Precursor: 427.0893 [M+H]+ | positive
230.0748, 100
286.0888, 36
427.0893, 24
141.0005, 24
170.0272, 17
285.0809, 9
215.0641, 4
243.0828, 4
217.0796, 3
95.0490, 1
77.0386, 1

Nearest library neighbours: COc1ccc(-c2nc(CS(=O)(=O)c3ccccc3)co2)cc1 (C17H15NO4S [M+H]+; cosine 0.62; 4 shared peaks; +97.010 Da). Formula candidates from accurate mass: C20H18N4O3S2 (0.0 ppm), C26H16FO3P (-0.2 ppm), C12H17ClF6N6S (-1.9 ppm), C13H24ClN6O2PS2 (-1.9 ppm), C13H16F2N4O10 (-3.3 ppm); 143 CHNOPSFCl formulas within 5 ppm. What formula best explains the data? C20H18N4O3S2. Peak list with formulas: 230.0748 C12H12N3S+, 170.0272 C7H8NO2S+, 141.0005 C6H5O2S+. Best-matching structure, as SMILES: CCc1nc(-c2cccc(-c3noc(CNS(=O)(=O)c4ccccc4)n3)c2)cs1. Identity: N-({3-[3-(2-ETHYL-1,3-THIAZOL-4-YL)PHENYL]-1,2,4-OXADIAZOL-5-YL}METHYL)BENZENESULFONAMIDE. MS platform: Orbitrap ID-X. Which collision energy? NCE 30.
